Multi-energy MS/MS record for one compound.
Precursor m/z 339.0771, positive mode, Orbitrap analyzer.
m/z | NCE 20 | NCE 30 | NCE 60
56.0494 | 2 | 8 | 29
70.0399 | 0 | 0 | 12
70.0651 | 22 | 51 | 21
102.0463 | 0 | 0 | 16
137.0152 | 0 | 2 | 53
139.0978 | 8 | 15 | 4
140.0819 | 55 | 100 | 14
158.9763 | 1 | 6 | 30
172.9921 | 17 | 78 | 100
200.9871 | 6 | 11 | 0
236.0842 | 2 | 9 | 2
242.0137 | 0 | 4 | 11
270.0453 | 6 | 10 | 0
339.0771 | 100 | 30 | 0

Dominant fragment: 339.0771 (C15H17Cl2N4O+) at low energy, 172.9921 (C8H7Cl2+) at high energy.
ADDUCT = [M+H]+
FRAGMENTS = 270.0453 C13H14Cl2NO+, 242.0137 C11H10Cl2NO+, 200.9871 C9H7Cl2O+, 172.9921 C8H7Cl2+, 158.9763 C7H5Cl2+, 139.0978 C6H11N4+, 137.0152 C8H6Cl+, 102.0463 C8H6+
FORMULA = C15H16Cl2N4O
SMILES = O=C(CCc1c(Cl)cccc1Cl)N1CC(Cn2ccnn2)C1
